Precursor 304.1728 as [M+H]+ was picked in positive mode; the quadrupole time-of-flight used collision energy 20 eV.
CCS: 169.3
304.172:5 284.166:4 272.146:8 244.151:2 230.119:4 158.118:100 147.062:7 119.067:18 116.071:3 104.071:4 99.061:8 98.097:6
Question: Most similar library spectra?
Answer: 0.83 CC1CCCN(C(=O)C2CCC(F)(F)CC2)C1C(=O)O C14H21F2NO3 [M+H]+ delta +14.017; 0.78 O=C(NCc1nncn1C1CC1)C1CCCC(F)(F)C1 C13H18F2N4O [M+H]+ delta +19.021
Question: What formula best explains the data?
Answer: C15H23F2NO3
Question: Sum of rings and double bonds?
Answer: 4
Question: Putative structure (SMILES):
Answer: COC(=O)C(C)N(C(=O)C1CCC(F)(F)CC1)C1CCC1
Question: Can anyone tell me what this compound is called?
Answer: methyl 2-[N-cyclobutyl-1-(4,4-difluorocyclohexyl)formamido]propanoate
